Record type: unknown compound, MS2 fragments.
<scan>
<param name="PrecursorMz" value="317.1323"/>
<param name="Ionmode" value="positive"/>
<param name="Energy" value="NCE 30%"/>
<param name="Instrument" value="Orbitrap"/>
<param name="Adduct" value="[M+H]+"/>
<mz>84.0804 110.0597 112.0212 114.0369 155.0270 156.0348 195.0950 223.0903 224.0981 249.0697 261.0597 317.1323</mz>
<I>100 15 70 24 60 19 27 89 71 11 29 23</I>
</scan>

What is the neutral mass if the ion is [M+H]+? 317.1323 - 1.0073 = 316.1250 Da.
Tolerance 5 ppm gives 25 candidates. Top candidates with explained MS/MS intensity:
C8H22FN6O2PS +1.2 ppm, 83%
C17H20N2O2S +1.5 ppm, 94%
C14H21FN2O3S -2.1 ppm, 94%
C12H21ClN6S +4.2 ppm, 89%
Equal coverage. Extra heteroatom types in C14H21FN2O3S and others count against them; C17H20N2O2S stands (+1.5 ppm, RDBE 9).
Proposed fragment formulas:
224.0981 C11H16N2OS+, loss of C6H5O
223.0903 C11H15N2OS+, loss of C6H6O
195.0950 C10H15N2S+, loss of C7H6O2
155.0270 C6H7N2OS+, loss of C11H14O
114.0369 C5H8NS+, loss of C12H13NO2
112.0212 C5H6NS+, loss of C12H15NO2
84.0804 C5H10N+, loss of C12H11NO2S
Fragment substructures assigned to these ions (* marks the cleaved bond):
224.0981 *Cc1nc(C)c(C(=O)NC2CCCC2)s1
223.0903 *Cc1nc(C)c(C(=O)NC2CCCC2)s1
155.0270 *Cc1nc(C)c(C(=O)N*)s1
114.0369 *Cc1nc(C)c(*)s1
The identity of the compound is Cc1nc(COc2ccccc2)sc1C(=O)NC1CCCC1, formula C17H20N2O2S.
